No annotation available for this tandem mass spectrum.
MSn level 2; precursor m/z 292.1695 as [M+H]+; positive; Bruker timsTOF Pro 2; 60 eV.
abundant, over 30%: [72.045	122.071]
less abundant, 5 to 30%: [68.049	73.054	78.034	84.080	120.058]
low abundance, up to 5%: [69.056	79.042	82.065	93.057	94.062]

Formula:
C12H25N3O3S
Structure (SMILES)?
CC(C)CS(=O)(=O)N1CCC(NC(=O)N(C)C)CC1
Proposed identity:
3,3-dimethyl-1-[1-(2-methylpropanesulfonyl)piperidin-4-yl]urea
